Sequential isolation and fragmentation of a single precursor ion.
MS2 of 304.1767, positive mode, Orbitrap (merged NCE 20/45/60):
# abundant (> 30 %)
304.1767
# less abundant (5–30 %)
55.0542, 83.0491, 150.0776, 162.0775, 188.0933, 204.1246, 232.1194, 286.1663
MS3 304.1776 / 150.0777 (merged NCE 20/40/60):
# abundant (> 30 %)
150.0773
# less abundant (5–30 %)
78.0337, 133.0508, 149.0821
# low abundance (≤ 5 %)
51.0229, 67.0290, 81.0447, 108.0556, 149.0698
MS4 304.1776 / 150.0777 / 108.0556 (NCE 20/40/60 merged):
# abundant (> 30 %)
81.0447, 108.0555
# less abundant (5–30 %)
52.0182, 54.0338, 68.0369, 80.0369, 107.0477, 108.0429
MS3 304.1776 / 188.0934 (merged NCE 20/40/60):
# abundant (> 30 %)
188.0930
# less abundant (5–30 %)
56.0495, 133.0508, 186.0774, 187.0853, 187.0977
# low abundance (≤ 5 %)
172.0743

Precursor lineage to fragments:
C15H22N5O2+, minus C9H14O2 gives C6H8N5+, minus CH2N2 gives C5H6N3+
C15H22N5O2+, minus C6H12O2 gives C9H10N5+
What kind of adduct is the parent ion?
[M+H]+
Neutral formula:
C15H21N5O2
Connectivity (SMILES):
Cn1ncc2c(N3CC(C)(C)OC4(CCOC4)C3)ncnc21
